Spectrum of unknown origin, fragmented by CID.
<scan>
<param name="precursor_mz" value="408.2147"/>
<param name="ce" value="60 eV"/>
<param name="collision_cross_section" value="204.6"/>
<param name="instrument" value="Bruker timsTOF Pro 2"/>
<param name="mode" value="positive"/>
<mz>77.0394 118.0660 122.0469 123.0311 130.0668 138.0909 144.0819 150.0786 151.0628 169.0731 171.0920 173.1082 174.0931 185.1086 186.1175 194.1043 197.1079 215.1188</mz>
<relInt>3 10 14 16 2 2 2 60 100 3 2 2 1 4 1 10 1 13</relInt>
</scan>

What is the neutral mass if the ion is [M+H]+? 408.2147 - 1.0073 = 407.2074 Da.
Taking C21H25N7O2 from the 78 candidates at 10 ppm (+1.1 ppm error, RDBE 13).
Fragment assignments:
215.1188 C13H15N2O+, loss of C8H11N5O
194.1043 C8H12N5O+, loss of C13H14N2O
185.1086 C12H13N2+, loss of C9H13N5O2
151.0628 C6H7N4O+, loss of C15H19N3O
150.0786 C6H8N5+, loss of C15H18N2O2
123.0311 C4H3N4O+, loss of C17H23N3O
122.0469 C4H4N5+, loss of C17H22N2O2
We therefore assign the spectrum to Cc1nn(-c2ccccc2)c(C)c1C1COCCN1C(=O)c1nc2n(n1)CCCN2, a compound of formula C21H25N7O2.
